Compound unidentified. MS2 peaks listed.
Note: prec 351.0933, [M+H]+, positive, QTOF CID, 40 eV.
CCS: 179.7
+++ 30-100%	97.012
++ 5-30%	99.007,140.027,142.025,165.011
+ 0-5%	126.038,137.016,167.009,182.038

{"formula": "C17H19ClN2O2S", "smiles": "CC(=O)NC(CC(=O)N(C)Cc1cccs1)c1ccc(Cl)cc1"}
